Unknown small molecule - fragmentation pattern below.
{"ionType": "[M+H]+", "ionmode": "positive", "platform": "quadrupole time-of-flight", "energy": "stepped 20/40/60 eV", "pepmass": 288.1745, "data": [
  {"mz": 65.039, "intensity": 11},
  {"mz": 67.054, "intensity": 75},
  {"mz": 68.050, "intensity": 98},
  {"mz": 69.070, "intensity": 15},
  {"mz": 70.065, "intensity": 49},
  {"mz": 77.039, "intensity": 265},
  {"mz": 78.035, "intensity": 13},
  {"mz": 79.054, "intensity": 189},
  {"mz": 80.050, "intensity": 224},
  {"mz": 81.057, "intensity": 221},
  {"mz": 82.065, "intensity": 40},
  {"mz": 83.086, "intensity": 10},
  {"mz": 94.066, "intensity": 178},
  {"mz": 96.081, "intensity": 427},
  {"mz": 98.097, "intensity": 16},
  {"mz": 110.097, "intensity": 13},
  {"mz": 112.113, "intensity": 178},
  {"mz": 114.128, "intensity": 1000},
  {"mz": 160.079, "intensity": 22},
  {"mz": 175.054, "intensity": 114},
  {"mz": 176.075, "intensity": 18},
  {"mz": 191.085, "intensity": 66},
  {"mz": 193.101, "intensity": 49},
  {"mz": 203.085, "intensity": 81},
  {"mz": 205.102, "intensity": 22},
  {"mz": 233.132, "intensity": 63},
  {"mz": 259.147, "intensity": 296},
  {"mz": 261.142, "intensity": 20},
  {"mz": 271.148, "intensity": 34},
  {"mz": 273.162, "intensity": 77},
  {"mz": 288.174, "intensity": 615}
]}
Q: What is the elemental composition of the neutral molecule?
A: C13H25N3O2S
Q: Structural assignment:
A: CCC1CCN(S(=O)(=O)NC2CC3(C2)CC3N)CC1
